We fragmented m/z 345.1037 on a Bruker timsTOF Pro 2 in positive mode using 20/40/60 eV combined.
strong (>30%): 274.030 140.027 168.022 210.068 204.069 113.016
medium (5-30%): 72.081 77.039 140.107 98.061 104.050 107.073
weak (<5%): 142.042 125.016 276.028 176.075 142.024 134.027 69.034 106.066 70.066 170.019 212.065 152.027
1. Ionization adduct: [M+H]+
2. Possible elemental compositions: C12H15F2N6O2P (+0.6 ppm), C15H21ClN2O3S (+0.8 ppm), C13H14F6N2O2 (+1.4 ppm); 94 CHNOPSFCl formulas within 10 ppm
3. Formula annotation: C15H21ClN2O3S
4. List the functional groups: amide; sulfonamide; benzene ring; pyrrolidine; aryl chloride
5. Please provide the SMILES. Cc1ccc(Cl)c(NC(=O)CCCS(=O)(=O)N2CCCC2)c1
6. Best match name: N-(2-chloro-5-methylphenyl)-4-(pyrrolidine-1-sulfonyl)butanamide
